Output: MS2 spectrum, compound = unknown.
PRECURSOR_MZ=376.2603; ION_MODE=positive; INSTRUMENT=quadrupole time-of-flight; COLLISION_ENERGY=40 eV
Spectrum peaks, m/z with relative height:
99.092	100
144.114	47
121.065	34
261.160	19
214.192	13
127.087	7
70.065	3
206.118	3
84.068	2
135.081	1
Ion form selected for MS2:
[M+H]+
Deduce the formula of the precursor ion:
C21H34N3O3+
m/z 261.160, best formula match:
C15H21N2O2+
Which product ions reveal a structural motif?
121.065 = methoxybenzyl
Which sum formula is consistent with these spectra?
C21H33N3O3
Anyone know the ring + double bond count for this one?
7
Output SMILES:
CCC(C)(C)NC(=O)CN1CCN(C(=O)CCc2ccc(OC)cc2)CC1
